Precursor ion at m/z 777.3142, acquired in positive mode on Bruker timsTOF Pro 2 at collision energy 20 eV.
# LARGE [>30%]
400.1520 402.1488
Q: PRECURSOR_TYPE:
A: [2M+Na]+
Q: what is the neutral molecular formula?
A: C18H24ClN5O2
